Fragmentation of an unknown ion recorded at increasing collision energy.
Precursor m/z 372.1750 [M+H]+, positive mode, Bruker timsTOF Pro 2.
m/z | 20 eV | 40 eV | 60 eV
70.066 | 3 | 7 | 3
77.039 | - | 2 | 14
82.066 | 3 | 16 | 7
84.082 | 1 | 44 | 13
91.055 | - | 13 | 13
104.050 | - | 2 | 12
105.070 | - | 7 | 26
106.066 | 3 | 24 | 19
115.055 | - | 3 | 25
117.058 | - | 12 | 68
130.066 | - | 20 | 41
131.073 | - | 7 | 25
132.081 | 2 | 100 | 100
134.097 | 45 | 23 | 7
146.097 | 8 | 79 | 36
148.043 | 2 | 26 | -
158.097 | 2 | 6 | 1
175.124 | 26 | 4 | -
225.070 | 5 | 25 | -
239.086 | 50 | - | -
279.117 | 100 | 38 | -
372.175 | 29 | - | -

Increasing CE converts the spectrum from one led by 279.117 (C14H19N2O2S+) to one led by 132.081 (C9H10N+).
- What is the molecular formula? C20H25N3O2S
- Putative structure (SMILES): O=S(=O)(N1CCc2ccccc2C1)N1CCCC(Nc2ccccc2)C1
